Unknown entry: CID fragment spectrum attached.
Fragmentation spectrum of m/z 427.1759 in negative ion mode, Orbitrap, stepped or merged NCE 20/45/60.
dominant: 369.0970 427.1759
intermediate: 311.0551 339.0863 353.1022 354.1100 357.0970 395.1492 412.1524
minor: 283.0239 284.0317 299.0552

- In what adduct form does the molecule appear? [M-H]-
- Computed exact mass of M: 428.1835
- formula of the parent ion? C24H27O7-
- Which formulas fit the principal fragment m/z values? 412.1524 C23H24O7-, 395.1492 C23H23O6-, 357.0970 C19H17O7-, 353.1022 C20H17O6-, 311.0551 C17H11O6-
- formula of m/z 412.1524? C23H24O7-
- So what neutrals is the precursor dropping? CH3 (a methyl radical) to 412.1524, CH4O (methanol) to 395.1492
- Which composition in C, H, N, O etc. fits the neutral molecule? C24H28O7
- What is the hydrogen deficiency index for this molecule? 11
- Likely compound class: Organoheterocyclic compounds > Benzopyrans
- Anyone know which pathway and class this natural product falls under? Shikimates and Phenylpropanoids; Xanthones
- Functional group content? phenol, alcohol, methoxy, benzene ring, prenyl
- Proper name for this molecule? Cratoxylone
- Proposed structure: COc1c(O)cc2oc3cc(O)c(CCC(C)(C)O)c(O)c3c(=O)c2c1CC=C(C)C
- Known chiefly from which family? Clusiaceae
